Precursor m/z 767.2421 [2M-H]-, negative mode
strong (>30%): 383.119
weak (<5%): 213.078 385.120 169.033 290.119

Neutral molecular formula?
C19H20N4O3S
Please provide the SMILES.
CCS(=O)(=O)c1cccc(C(=O)Nc2cccc(-c3nnc(C)n3C)c2)c1
MS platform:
Bruker timsTOF Pro 2
Which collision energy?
stepped 20/40/60 eV
Collision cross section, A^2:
264.7
